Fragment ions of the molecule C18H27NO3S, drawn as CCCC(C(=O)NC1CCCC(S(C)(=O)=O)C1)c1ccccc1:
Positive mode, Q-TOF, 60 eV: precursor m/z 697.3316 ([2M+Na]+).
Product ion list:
mz  rel_int [%]
360.161  100
280.168  17
258.185  10
